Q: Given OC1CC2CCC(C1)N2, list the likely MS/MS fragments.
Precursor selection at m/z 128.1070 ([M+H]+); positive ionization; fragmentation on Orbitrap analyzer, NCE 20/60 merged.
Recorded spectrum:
| m/z | rel. int. | ion |
|---|---|---|
| 41.0385 | 25 | C3H5+ |
| 42.0338 | 25 | C2H4N+ |
| 44.0494 | 51 | C2H6N+ |
| 55.0541 | 34 | C4H7+ |
| 67.0540 | 214 | C5H7+ |
| 84.0806 | 171 | C5H10N+ |
| 91.0540 | 71 |  |
| 93.0696 | 77 | C7H9+ |
| 95.0489 | 61 | C6H7O+ |
| 128.1069 | 999 | C7H14NO+ |
